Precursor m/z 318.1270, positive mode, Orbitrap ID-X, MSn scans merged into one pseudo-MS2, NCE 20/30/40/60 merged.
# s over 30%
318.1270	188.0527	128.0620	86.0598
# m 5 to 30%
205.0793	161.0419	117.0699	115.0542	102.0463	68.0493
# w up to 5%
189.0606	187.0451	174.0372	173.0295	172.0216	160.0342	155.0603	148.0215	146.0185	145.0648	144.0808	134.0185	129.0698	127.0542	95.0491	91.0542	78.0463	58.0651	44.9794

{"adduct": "[M+H]+", "candidate_formulas": "C16H19N3O2S (-0.2 ppm), C15H21ClFNO3 (+1.0 ppm), C8H21ClFN7OS (-1.1 ppm), C10H25Cl2N5S (-3.3 ppm), C9H22ClFN5O2P (+4.3 ppm); 24 CHNOPSFCl formulas within 5 ppm", "formula": "C16H19N3O2S", "fragments": "205.0793 C11H13N2S+, 189.0606 C11H11NS+, 188.0527 C11H10NS+, 91.0542 C7H7+, 86.0598 C4H8NO+, 78.0463 C6H6+, 68.0493 C4H6N+, 58.0651 C3H8N+", "diagnostic_ions": "91.0542 = benzyl/tropylium", "smiles": "Cc1ncsc1-c1ccc(CNC(=O)C2CC(O)CN2)cc1"}
